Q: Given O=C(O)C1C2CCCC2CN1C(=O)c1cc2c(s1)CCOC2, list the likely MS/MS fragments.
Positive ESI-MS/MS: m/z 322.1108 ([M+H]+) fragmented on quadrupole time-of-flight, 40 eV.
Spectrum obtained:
strong (>30%): 137.006 167.017
medium (5-30%): 109.011 110.097 169.013
weak (<5%): 139.002
CCS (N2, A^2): 174.1
